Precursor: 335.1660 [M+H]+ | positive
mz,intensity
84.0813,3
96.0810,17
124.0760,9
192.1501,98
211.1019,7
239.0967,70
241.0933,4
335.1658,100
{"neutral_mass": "334.1576", "formula": "C15H22N6OS", "fragments": "239.0967 C10H15N4OS+; 192.1501 C11H18N3+; 96.0810 C6H10N+", "rdbe": "8", "groups": "amide; tertiary amine; pyrrolidine; pyrazole", "smiles": "Cc1cc(C)n(CC2CCCN2CC(=O)Nc2nnc(C)s2)n1", "instrument": "Bruker timsTOF Pro 2", "collision_energy": "20 eV", "ccs": "179.4"}
